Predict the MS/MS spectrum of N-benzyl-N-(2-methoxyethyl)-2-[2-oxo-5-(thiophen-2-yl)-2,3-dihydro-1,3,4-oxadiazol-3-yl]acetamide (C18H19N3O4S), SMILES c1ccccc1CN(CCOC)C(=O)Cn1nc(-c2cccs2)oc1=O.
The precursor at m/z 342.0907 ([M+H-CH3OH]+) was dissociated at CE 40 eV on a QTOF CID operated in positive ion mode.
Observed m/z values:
91.056   999 / 132.082   77 / 132.084   54 / 144.082   51 / 165.070   56 / 175.097   129
Ion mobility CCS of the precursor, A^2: 178.2
